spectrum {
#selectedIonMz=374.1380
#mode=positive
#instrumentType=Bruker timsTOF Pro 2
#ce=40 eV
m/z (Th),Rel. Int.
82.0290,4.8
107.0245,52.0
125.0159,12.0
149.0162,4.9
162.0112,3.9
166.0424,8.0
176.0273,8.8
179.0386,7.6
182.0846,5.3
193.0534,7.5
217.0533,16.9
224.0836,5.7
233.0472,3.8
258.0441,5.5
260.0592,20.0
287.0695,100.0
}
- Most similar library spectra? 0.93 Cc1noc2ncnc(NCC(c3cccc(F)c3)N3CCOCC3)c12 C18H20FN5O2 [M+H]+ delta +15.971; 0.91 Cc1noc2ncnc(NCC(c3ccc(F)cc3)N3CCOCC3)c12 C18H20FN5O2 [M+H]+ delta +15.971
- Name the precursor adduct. [M+H]+
- So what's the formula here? C18H20ClN5O2
- Suggested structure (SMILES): Cc1noc2ncnc(NCC(c3cccc(Cl)c3)N3CCOCC3)c12
